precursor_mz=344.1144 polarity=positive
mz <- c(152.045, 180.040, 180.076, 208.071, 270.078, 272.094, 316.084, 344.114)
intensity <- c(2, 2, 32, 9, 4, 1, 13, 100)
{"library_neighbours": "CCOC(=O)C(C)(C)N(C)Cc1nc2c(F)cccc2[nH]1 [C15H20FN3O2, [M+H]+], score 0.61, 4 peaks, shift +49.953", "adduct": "[M+H]+", "formula": "C16H14FN5O3", "fragments": "316.084 C14H11FN5O3+, 270.078 C13H9FN5O+, 180.076 C8H10N3O2+", "neutral_losses": "C2H4 (ethylene) to 316.084", "groups": "ester, benzene ring, pyrimidine, aryl fluoride", "smiles": "CCOC(=O)CNc1ncncc1-c1nc(-c2ccccc2F)no1", "instrument": "Orbitrap ID-X", "collision_energy": "NCE 20"}
